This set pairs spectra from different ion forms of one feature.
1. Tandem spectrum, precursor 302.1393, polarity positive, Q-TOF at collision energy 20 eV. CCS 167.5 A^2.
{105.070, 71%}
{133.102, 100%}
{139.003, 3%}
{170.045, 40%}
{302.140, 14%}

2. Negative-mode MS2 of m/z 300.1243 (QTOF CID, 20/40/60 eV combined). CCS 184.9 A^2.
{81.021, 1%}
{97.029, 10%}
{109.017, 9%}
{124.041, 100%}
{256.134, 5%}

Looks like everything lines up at 301.1320 from 302.1393 as [M+H]+; 301.1316 from 300.1243 as [M-H]- neutral.
FORMULA	C17H19NO4
FRAGMENTS	from the [M+H]+ precursor, 170.045 C7H8NO4+; 133.102 C10H13+; 105.070 C8H9+
SMILES	Cc1ccc(CC(C)N(C)C(=O)c2ccc(C(=O)O)o2)cc1
